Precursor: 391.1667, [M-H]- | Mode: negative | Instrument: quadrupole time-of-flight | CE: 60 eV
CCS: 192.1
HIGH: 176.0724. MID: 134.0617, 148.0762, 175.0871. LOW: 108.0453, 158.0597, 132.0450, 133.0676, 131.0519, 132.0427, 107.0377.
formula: C23H24N2O4
smiles: Cc1c(C(C)NC(=O)COc2cccc(N3CCCC3=O)c2)oc2ccccc12
